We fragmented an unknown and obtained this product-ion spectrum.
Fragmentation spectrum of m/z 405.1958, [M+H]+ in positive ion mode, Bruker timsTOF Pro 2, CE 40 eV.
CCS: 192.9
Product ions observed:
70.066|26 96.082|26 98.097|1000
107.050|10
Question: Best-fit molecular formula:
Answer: C20H28N4O3S
Question: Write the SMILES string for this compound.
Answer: CN1CCC(Oc2ccc(CNS(=O)(=O)c3cn4c(n3)CCCC4)cc2)CC1
